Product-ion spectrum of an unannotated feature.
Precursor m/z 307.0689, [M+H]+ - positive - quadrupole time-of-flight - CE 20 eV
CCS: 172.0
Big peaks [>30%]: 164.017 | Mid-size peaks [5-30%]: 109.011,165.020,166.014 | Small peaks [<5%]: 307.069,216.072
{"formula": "C13H14N4OS2", "smiles": "n1nc(SCc2ncc(-c3cccs3)o2)n(C)c1CC"}
